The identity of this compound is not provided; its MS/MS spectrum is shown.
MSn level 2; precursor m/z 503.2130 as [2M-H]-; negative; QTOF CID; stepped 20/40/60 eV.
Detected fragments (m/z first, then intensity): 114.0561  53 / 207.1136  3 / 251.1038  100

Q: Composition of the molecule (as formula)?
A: C12H16N2O4
Q: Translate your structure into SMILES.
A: Cc1noc(C)c1CC(=O)N1CCC(C(=O)O)C1
